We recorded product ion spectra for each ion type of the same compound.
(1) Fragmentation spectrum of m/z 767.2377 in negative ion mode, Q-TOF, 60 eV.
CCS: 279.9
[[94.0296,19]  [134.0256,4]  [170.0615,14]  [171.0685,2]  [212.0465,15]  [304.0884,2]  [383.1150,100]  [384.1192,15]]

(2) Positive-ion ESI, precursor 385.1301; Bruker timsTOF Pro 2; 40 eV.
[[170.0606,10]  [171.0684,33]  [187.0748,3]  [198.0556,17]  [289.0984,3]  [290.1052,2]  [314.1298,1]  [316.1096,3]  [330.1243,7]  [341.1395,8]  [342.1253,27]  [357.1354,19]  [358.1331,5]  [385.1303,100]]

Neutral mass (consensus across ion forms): 384.1225 from 767.2377 as [2M-H]-, 384.1228 from 385.1301 as [M+H]+
1. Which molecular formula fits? C22H16N4O3
2. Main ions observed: from the [2M-H]- precursor, 383.1150 C22H15N4O3-, 212.0465 C11H6N3O2-, 170.0615 C11H8NO-, 134.0256 C7H4NO2-, 94.0296 C5H4NO-
3. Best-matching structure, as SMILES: O=C(Nc1ccc(Oc2ncccn2)cc1)c1cccc(Oc2ccncc2)c1
